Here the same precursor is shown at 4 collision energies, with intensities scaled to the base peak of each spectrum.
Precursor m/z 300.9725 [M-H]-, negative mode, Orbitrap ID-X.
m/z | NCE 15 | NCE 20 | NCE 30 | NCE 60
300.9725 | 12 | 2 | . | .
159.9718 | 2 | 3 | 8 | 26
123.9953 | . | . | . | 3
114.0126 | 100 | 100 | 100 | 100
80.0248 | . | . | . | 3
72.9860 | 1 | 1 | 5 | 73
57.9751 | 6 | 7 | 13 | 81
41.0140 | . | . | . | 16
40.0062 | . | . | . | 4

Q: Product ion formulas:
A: 114.0126 C3H4N3S-; 41.0140 CHN2-
Q: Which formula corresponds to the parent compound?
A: C10H8Cl2N4OS
Q: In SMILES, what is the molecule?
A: c1(C)nnc(NC(=O)Nc2ccc(Cl)c(Cl)c2)s1
